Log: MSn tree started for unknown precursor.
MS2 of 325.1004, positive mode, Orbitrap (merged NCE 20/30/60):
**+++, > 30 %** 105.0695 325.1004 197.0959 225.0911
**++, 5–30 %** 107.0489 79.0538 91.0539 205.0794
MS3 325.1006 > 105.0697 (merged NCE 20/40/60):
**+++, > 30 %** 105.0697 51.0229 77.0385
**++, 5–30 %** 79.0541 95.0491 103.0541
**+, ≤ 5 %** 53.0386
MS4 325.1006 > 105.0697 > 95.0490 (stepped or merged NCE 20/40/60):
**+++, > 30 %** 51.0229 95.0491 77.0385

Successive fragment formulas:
C18H17N2O2S+ -(C10H8N2O2S)-> C8H9+
What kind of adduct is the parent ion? [M+H]+
What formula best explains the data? C18H16N2O2S
Q: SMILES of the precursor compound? O=C(Nc1nccs1)c1ccccc1OCCc1ccccc1
